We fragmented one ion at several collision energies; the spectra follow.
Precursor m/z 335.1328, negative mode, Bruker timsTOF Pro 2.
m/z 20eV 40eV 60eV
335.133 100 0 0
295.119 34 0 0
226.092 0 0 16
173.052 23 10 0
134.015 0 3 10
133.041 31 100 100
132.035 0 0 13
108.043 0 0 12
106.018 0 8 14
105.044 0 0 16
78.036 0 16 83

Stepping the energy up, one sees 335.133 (C16H17F2N4O2-) lose its lead to 133.041 (C7H5N2O-).
Adduct	[M-H]-
Formula	C16H18F2N4O2
Smiles	c1cncc(C(C)N(C)C(=O)Nc2cccc(OCC(F)F)n2)c1
